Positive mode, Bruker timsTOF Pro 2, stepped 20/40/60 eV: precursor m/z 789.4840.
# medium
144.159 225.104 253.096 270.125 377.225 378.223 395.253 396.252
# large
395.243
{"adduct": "[2M+H]+", "formula": "C23H30N4O2", "fragments": "395.243 C23H31N4O2+, 270.125 C15H16N3O2+, 253.096 C15H13N2O2+", "smiles": "NCC(NC(=O)C(Cc1ccccc1)NC(=O)c1cccnc1)C1CCCCC1"}
